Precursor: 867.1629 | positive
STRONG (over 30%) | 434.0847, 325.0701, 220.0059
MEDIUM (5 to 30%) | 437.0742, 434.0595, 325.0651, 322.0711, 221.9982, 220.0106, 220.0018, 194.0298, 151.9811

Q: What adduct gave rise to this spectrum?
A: [2M+H]+
Q: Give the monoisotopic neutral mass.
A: 433.0766
Q: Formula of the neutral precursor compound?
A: C19H19N3O5S2
Q: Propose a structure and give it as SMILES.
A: Cc1ccc(S(=O)(=O)N(C)C)cc1NC(=O)c1ccc(NC(=O)c2ccco2)s1
Q: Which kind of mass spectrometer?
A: Bruker timsTOF Pro 2
Q: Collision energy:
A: 60 eV
Q: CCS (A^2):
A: 277.7
